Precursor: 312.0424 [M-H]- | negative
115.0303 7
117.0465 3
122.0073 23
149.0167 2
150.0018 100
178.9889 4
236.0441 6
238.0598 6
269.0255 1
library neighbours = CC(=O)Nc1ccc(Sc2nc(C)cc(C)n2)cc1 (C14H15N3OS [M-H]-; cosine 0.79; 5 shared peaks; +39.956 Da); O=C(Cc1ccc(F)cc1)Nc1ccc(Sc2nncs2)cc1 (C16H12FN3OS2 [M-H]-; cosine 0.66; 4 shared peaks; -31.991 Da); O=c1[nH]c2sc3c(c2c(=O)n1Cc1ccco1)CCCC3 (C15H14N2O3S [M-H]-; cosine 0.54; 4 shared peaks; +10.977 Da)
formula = C13H10F3N3OS
groups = amide, benzene ring, pyrimidine, trifluoromethyl
smiles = CC(=O)Nc1ccc(Sc2nccc(C(F)(F)F)n2)cc1
instrument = Bruker timsTOF Pro 2
collision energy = 60 eV
ccs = 172.0
